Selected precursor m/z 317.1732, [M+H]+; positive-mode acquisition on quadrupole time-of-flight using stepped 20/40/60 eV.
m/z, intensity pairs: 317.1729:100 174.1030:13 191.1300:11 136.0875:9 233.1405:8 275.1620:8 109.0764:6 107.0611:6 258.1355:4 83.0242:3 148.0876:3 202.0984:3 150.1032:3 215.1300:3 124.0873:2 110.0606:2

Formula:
C15H20N6O2
Identify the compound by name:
N-[1-(3,6-dimethylpyrazin-2-yl)-3-(3-methyl-1,2,4-oxadiazol-5-yl)pyrrolidin-3-yl]acetamide
Tentative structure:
CC(=O)NC1(c2nc(C)no2)CCN(c2nc(C)cnc2C)C1
